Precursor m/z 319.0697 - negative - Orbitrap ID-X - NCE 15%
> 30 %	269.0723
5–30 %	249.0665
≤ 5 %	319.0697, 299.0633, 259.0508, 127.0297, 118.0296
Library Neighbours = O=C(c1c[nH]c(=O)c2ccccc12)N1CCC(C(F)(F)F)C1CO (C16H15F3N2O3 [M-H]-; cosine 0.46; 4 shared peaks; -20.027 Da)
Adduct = [M-H]-
Formula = C16H11F3N2O2
Smiles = N#Cc1ccc(CNC(=O)c2ccccc2OC(F)F)c(F)c1
Name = N-[(4-cyano-2-fluorophenyl)methyl]-2-(difluoromethoxy)benzamide
